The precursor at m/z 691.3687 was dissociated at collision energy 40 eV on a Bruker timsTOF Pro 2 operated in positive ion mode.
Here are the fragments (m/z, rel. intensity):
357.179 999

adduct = [2M+Na]+
neutral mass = 334.1893
formula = C18H26N2O4
